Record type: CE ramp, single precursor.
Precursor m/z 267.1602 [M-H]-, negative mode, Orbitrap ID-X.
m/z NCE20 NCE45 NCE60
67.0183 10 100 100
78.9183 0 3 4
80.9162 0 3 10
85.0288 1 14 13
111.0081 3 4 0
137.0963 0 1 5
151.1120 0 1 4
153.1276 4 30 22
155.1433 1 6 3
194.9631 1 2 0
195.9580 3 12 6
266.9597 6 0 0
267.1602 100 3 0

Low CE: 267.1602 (C15H23O4-) most intense. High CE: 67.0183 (C4H3O-) most intense.
{"fragments": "153.1276 C10H17O-, 85.0288 C4H5O2-, 67.0183 C4H3O-", "formula": "C15H24O4", "smiles": "O(C(=O)C1CC1C(=O)O)C1CC(C)CCC1C(C)C"}
